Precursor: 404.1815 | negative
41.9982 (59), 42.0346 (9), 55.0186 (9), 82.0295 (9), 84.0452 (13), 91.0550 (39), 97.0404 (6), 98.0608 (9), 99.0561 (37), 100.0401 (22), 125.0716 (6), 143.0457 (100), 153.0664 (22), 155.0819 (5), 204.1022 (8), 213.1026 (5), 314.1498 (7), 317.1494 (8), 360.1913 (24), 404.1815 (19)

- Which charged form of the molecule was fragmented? [M-H]-
- Formula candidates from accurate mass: C20H27N3O6 (-3.0 ppm), C23H29ClFNO2 (+4.2 ppm), C13H33ClN5O5P (-5.0 ppm); 49 CHNOPSFCl formulas within 5 ppm
- Proposed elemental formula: C20H27N3O6
- Fragment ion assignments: 143.0457 C5H7N2O3-; 91.0550 C7H7-; 41.9982 CNO-
- Key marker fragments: 41.9982 = cyanate
- To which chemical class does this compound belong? Organic acids and derivatives > Carboxylic acids and derivatives > Amino acids, peptides, and analogues
- What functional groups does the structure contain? carboxylic acid, ester, amide, imide, secondary amine, urea, benzene ring
- Report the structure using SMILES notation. CCOC(=O)C(CCc1ccccc1)NC(C)C(=O)N1C(=O)N(C)CC1C(=O)O
- Putative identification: imidapril
- MS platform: Orbitrap ID-X, MSn scans merged into one pseudo-MS2
- Collision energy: merged NCE 20/30/40/60
